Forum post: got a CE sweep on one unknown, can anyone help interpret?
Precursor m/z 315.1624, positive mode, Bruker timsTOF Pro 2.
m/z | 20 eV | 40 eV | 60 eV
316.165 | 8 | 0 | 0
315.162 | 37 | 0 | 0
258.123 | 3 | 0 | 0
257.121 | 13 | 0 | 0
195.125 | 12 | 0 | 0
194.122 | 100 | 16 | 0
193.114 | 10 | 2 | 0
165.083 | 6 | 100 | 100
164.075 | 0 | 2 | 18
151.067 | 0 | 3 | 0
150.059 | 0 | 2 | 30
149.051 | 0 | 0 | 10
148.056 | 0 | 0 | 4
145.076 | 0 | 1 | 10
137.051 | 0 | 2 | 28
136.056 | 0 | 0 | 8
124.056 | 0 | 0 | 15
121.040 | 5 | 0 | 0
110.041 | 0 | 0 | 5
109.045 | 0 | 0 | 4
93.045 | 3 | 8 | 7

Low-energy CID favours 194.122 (C11H15FN2+), whereas high-energy CID favours 165.083 (C9H10FN2+).
Question: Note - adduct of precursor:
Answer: [M+H]+
Question: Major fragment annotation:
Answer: 257.121 C14H14FN4+; 194.122 C11H15FN2+; 165.083 C9H10FN2+; 164.075 C9H9FN2+; 150.059 C8H7FN2+; 149.051 C8H6FN2+; 145.076 C9H9N2+; 124.056 C7H7FN+
Question: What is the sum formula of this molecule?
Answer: C17H19FN4O
Question: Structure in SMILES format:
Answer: CCCN1CCN(C(=O)c2cnc(C)cn2)c2cc(F)ccc21
